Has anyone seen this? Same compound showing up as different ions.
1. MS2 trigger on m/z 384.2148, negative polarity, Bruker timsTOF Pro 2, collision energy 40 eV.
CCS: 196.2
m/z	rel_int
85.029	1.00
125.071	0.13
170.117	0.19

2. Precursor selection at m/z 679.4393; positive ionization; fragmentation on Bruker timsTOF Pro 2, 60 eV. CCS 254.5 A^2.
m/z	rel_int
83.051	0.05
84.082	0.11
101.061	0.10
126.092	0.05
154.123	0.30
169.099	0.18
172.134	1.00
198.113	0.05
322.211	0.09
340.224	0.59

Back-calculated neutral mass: 339.2166 from 384.2148 as [M+HCOO]-, 339.2160 from 679.4393 as [2M+H]+.
FORMULA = C17H29N3O4
FRAGMENTS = from the [M+HCOO]- precursor, 125.071 C6H9N2O-, 85.029 C4H5O2-
SMILES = C(=O)(NC1CCN(C(C)=O)CC1)N1CC(C)(C)OC2(CCOC2)C1
NAME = N-(1-acetylpiperidin-4-yl)-7,7-dimethyl-2,6-dioxa-9-azaspiro[4.5]decane-9-carboxamide
